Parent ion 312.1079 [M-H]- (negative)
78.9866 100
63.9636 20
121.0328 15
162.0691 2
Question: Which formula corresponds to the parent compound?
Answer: C15H20FNO3S
Question: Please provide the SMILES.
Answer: Fc1cccc(C2(CNC(=O)CS(=O)(=O)CCC)CC2)c1
Question: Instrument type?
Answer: Bruker timsTOF Pro 2
Question: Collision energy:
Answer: 40 eV
Question: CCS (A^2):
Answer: 174.1
